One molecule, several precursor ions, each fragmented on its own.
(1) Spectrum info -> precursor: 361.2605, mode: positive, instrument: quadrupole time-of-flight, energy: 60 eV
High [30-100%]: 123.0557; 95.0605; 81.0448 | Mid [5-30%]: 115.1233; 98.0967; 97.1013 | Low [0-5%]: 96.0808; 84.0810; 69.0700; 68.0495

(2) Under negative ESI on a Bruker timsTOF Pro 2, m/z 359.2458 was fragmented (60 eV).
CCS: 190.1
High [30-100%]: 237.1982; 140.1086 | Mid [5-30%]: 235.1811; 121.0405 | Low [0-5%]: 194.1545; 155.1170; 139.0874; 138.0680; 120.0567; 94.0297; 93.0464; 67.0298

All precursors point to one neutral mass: 360.2532 from 361.2605 as [M+H]+; 360.2531 from 359.2458 as [M-H]-.
Which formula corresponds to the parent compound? C20H32N4O2
Annotate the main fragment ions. from the [M+H]+ precursor, 123.0557 C6H7N2O+, 115.1233 C6H15N2+, 98.0967 C6H12N+, 95.0605 C5H7N2+, 81.0448 C4H5N2+
Give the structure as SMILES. CC1CN(C(=O)CCc2c[nH]cn2)CC1CNC(=O)CC1CCCCC1
